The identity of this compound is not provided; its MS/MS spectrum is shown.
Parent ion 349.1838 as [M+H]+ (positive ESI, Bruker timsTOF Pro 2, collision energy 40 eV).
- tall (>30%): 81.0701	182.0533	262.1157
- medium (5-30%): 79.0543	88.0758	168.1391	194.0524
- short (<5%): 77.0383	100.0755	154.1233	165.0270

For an [M+H]+ ion, the uncharged species has mass 349.1838 - 1.0073 = 348.1765 Da.
45 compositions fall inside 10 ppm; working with C18H22F2N4O (+1.0 ppm; RDBE 9).
MS2 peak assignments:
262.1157 C14H14F2N3+, loss of morpholine (C4H9NO)
194.0524 C9H6F2N3+, loss of C9H17NO
182.0533 C8H6F2N3+, loss of C10H17NO
168.1391 C10H18NO+, loss of C8H5F2N3
165.0270 C8H3F2N2+, loss of C10H20N2O
154.1233 C9H16NO+, loss of C9H7F2N3
88.0758 C4H10NO+, loss of C14H13F2N3
81.0701 C6H9+, loss of C12H14F2N4O
79.0543 C6H7+, loss of C12H16F2N4O
Candidate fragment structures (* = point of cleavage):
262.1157 *C1(CNc2ncnc3cc(F)c(F)cc23)CCCC1
194.0524 *CNc1ncnc2cc(F)c(F)cc12
182.0533 *Nc1ncnc2cc(F)c(F)cc12
168.1391 *CC1(N2CCOCC2)CCCC1
Hit: 6,7-difluoro-N-{[1-(morpholin-4-yl)cyclopentyl]methyl}quinazolin-4-amine, C18H22F2N4O, Fc1cc2ncnc(NCC3(N4CCOCC4)CCCC3)c2cc1F
